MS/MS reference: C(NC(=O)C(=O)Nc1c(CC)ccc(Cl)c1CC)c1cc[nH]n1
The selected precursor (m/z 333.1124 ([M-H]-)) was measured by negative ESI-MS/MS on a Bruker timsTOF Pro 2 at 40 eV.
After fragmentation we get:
large [over 30%] | 182.0741
medium [5 to 30%] | 192.0587,210.0692
small [up to 5%] | 253.0742
